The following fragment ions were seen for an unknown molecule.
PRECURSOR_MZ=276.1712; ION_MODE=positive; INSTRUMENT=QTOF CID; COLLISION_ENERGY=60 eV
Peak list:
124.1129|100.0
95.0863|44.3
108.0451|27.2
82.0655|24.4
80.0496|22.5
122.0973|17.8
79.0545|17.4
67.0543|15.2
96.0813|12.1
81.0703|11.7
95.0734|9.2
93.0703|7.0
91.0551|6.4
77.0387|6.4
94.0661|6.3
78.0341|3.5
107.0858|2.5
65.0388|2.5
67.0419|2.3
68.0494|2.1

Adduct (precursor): [M+H]+
What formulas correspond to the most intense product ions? 124.1129 C8H14N+, 108.0451 C6H6NO+, 95.0863 C7H11+
Formula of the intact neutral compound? C15H21N3O2
What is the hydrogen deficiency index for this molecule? 7
Propose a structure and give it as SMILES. O=C(NCc1ccc[nH]c1=O)C12CCCCC1NCC2
